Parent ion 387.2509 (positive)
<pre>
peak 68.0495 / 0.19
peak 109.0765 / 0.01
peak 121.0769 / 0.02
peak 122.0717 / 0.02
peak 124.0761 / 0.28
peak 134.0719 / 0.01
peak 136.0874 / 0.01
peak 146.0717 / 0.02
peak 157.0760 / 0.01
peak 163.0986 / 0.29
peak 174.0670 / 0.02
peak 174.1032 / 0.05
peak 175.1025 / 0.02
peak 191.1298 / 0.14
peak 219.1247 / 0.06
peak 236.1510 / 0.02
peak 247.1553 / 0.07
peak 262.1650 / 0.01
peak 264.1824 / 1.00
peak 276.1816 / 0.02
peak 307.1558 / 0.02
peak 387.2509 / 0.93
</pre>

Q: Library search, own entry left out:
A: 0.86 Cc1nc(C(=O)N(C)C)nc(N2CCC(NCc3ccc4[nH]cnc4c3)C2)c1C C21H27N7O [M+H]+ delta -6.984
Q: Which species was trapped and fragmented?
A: [M+H]+
Q: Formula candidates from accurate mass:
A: C20H30N6O2 (+1.6 ppm), C12H35ClN10S (-5.0 ppm), C22H39ClOS (+6.8 ppm), C25H30N4 (-8.9 ppm); 43 CHNOPSFCl formulas within 10 ppm
Q: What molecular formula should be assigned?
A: C20H30N6O2
Q: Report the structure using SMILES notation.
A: c1(C(=O)N(C)C)nc(C)c(C)c(N2CCC(NCc3c(C)noc3CC)C2)n1
Q: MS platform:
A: Bruker timsTOF Pro 2
Q: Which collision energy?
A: 20/40/60 eV combined
Q: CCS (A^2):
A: 187.3
